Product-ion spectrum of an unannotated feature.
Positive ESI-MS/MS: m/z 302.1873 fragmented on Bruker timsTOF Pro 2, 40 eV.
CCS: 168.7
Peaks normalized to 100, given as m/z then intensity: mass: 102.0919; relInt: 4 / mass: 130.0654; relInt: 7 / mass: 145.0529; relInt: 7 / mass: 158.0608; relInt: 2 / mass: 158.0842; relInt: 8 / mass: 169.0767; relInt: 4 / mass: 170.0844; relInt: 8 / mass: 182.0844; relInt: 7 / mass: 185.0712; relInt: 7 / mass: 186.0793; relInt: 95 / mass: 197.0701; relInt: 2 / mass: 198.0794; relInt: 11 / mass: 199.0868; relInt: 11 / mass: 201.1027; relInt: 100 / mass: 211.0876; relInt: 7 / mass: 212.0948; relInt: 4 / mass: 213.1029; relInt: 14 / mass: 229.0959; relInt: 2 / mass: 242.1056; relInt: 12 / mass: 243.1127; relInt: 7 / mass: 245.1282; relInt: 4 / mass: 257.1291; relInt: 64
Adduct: [M+H]+. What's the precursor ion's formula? C17H24N3O2+. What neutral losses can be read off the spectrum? C2H7N (dimethylamine or ethylamine) to 257.1291. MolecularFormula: C17H23N3O2. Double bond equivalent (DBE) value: 8. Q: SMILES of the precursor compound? COc1cccc2c(N3CCOC(CN(C)C)C3)nccc12.
